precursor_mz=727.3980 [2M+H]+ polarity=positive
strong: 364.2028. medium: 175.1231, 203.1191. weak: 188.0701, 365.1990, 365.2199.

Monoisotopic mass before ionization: 363.1947. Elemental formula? C22H25N3O2. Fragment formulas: 364.2028 C22H26N3O2+, 203.1191 C12H15N2O+, 175.1231 C11H15N2+. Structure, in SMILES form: CC1(C)C(=O)Nc2ccc(C(=O)N3CCCCCC3c3ccncc3)cc21. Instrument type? Bruker timsTOF Pro 2. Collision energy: 60 eV. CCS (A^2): 278.4.
